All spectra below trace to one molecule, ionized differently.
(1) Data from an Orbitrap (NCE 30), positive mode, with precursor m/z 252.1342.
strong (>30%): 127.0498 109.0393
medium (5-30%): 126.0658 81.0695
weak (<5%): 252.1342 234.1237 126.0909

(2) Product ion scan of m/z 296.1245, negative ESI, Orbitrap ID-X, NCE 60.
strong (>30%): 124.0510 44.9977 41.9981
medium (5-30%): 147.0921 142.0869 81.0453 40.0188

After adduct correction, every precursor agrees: 251.1269 from 252.1342 as [M+H]+, 251.1263 from 296.1245 as [M+HCOO]-.
Formula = C12H17N3O3
Fragments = from the [M+HCOO]- precursor, 142.0869 C7H12NO2-, 124.0510 C5H6N3O-, 81.0453 C4H5N2-, 44.9977 CHO2-, 41.9981 CNO-
Smiles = Cc1cc(C(=O)NC2CCC(C(=O)O)CC2)n[nH]1
